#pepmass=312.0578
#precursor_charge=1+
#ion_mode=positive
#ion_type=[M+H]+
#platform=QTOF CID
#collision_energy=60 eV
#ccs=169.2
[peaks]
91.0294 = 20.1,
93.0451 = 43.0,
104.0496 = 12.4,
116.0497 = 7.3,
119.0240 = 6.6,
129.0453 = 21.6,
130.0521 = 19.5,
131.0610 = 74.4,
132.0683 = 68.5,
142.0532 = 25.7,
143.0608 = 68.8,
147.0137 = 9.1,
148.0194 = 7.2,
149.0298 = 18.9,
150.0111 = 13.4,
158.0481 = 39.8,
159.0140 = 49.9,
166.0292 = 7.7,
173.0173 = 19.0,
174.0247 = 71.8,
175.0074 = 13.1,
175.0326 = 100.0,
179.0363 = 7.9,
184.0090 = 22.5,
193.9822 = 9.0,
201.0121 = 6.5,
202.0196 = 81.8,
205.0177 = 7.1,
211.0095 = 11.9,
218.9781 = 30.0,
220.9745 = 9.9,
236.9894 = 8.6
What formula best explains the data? C13H14ClN3O2S. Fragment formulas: 218.9781 C10H4ClN2S+, 175.0326 C9H7N2S+, 174.0247 C9H6N2S+, 159.0140 C9H5NS+, 93.0451 C5H5N2+. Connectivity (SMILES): c1(-c2ncccc2NC(=O)NC(C)CO)ccc(Cl)s1.
